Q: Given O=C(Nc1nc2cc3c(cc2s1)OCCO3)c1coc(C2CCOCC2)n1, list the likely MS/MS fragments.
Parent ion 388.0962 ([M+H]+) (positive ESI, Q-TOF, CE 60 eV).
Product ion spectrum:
      m/z intensity
   77.039        44
   79.055        37
   80.050        25
   93.058        24
   94.066       100
   96.081        29
  106.066        58
  120.045        20
  122.061        88
  124.076        36
  134.061        37
  150.055        86
  152.071        53
  178.992        23
  180.066        29
  205.007        32
  220.019        42
  231.023        20
  235.018        50
  276.044        31
